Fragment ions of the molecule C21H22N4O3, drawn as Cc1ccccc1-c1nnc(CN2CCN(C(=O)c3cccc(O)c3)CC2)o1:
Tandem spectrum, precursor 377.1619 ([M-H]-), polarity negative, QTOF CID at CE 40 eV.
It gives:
93.0348:121[C6H5O-] 116.0509:42[C8H6N-] 134.0602:59[C8H8NO-] 136.0407:154[C7H6NO2-] 144.0455:114[C9H6NO-] 148.0400:170[C8H6NO2-] 159.0570:38[C9H7N2O-] 160.0399:44[C9H6NO2-] 162.0562:460[C9H8NO2-] 164.0710:38[C9H10NO2-] 203.0825:160[C11H11N2O2-] 205.0987:77[C11H13N2O2-] 215.0819:74 217.0989:999[C12H13N2O2-] 233.0953:91 242.0942:511[C13H12N3O2-] 244.1090:330 377.1606:207[C21H21N4O3-]
Ion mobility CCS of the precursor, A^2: 192.3
